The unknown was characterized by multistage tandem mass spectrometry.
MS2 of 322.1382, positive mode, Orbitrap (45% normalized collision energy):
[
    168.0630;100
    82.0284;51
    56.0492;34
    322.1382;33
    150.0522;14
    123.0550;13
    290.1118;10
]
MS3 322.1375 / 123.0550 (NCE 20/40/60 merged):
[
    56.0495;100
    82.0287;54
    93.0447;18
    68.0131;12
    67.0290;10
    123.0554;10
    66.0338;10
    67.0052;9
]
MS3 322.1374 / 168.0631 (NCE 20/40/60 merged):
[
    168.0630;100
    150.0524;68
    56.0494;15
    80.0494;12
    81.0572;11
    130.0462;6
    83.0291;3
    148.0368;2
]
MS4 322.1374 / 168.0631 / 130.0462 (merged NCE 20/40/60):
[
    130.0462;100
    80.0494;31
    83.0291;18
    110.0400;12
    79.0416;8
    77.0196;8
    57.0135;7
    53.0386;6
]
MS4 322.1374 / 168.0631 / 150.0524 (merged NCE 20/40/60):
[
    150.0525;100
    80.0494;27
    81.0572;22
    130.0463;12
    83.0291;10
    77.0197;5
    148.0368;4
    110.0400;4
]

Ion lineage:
C13H19F3N3O3+, minus C7H12F3NO2 gives C6H7N2O+
C13H19F3N3O3+, minus C7H10N2O2 gives C6H9F3NO+, minus FH3O gives C6H6F2N+
C13H19F3N3O3+, minus C7H10N2O2 gives C6H9F3NO+, minus H2O gives C6H7F3N+
Which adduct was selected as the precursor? [M+H]+. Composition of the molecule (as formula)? C13H18F3N3O3. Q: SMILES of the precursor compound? COCc1nc(OC)cc(N2CCC(O)(C(F)(F)F)CC2)n1.
